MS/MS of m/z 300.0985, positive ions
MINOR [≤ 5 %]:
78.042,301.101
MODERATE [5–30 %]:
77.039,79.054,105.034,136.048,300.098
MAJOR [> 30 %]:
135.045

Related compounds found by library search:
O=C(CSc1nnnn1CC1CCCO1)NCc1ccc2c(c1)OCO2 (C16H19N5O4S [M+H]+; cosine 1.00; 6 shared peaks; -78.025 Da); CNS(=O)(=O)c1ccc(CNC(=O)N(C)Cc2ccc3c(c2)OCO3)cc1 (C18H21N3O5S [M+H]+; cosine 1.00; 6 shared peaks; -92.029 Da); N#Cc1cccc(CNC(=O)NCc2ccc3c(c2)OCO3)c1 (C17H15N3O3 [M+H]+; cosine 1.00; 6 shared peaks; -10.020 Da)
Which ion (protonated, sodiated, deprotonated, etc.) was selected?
[M+H]+
Possible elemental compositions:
C7H15ClFN7O3 (+1.1 ppm), C9H19Cl2N5O2 (-1.2 ppm), C15H13N3O4 (+2.1 ppm), C14H16F2NO2P (+8.5 ppm), C12H17N3O4S (-9.2 ppm); 39 CHNOPSFCl formulas within 10 ppm
What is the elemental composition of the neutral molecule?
C15H13N3O4
Fragmentation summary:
135.045 C8H7O2+, 105.034 C7H5O+, 79.054 C6H7+, 77.039 C6H5+
Structure, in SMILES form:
Cc1occc1-c1nnc(NCc2cccc3c2OCO3)o1
Instrument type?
Bruker timsTOF Pro 2
Energy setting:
20/40/60 eV combined
Collision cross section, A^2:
167.3
